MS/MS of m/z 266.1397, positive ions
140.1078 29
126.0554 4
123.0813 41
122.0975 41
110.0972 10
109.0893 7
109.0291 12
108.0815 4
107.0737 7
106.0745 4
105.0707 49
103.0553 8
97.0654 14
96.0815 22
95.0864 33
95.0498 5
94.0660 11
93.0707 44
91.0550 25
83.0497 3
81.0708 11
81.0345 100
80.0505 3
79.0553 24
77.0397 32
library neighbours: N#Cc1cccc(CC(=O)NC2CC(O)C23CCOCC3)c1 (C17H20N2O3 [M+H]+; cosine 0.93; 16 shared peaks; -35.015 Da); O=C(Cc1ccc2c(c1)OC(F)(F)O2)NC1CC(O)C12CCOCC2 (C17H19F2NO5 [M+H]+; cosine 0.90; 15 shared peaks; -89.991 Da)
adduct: [M+H]+
formula: C14H19NO4
precursor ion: C14H20NO4+
smiles: O=C(Cc1ccoc1)NC1CC(O)C12CCOCC2
instrument: Bruker timsTOF Pro 2
collision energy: 40 eV
ccs: 157.1
